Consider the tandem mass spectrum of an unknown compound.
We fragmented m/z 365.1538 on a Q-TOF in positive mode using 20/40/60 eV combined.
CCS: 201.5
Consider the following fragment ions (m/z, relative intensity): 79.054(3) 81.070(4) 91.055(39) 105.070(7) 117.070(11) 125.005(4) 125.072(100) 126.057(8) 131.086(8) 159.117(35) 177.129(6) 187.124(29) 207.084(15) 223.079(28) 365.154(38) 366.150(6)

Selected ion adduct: [M+H]+
Molecular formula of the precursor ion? C18H25N2O4S+
Interpret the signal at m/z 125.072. C6H9N2O+
Do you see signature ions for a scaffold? 91.055 = benzyl/tropylium
Determine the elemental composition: C18H24N2O4S
How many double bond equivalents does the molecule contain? 8
Inferred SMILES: O=C1CCC(=O)N1CCNS(=O)(=O)c1ccc(C2CCCCC2)cc1
